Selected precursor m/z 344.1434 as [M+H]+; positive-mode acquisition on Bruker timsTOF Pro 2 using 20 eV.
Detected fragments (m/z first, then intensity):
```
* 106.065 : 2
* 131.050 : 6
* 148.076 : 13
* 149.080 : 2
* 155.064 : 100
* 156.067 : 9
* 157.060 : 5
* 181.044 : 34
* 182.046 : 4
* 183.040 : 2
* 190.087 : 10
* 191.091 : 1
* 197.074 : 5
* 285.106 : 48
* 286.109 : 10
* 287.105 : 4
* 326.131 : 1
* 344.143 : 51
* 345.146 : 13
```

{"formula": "C18H21N3O2S", "rdbe": "10", "groups": "amide; benzene ring; thiazole", "smiles": "CC(=O)NC(CC(=O)Nc1nc2c(s1)CCCC2)c1ccccc1"}
